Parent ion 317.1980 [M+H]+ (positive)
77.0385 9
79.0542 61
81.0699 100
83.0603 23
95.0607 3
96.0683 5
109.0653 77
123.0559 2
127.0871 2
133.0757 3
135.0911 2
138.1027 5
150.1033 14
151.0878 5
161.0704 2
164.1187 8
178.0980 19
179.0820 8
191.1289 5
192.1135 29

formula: C17H24N4O2
fragments: 192.1135 C10H14N3O+; 178.0980 C9H12N3O+; 150.1033 C8H12N3+; 109.0653 C7H9O+; 83.0603 C4H7N2+; 81.0699 C6H9+; 79.0542 C6H7+; 77.0385 C6H5+
name: 2-cyclobutylidene-N-[(2R,3R)-1-methyl-2-(1-methyl-1H-imidazol-2-yl)-6-oxopiperidin-3-yl]propanamide
smiles: CC(C(=O)NC1CCC(=O)N(C)C1c1nccn1C)=C1CCC1
instrument: Bruker timsTOF Pro 2
collision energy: 40 eV
ccs: 178.9
